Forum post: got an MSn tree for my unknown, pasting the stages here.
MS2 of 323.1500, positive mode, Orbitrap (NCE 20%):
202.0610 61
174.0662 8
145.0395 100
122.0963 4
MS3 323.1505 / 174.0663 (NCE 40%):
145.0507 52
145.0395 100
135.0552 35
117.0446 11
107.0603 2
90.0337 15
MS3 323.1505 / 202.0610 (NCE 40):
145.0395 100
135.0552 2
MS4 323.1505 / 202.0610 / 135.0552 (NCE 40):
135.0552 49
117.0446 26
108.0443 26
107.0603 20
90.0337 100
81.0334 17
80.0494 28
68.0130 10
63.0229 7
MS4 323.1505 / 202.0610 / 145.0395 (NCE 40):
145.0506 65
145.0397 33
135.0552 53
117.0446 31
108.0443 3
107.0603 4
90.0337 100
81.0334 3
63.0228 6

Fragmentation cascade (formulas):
C18H19N4O2+, minus C9H11NO gives C9H8N3O+
C18H19N4O2+, minus C8H11N gives C10H8N3O2+, minus C2H3NO gives C8H5N2O+
{"adduct": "[M+H]+", "formula": "C18H18N4O2", "smiles": "Cc1cccc(C)c1NC(=O)CNC(=O)c1ccc2[nH]ncc2c1"}
